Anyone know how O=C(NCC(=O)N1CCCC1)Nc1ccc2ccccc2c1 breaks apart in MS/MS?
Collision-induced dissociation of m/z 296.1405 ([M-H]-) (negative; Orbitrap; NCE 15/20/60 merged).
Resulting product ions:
[142.0659,100](C10H8N-) [153.0667,9](C7H9N2O2-) [296.1395,16](C17H18N3O2-)
